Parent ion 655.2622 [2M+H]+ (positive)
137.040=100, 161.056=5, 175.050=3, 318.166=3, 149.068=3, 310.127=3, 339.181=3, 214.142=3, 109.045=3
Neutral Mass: 327.1271
Formula: C19H18FNO3
Smiles: Cc1c(F)cccc1C(=O)N1CC(C(=O)O)C(c2ccccc2)C1
Instrument: Bruker timsTOF Pro 2
Collision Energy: 60 eV
Ccs: 257.3
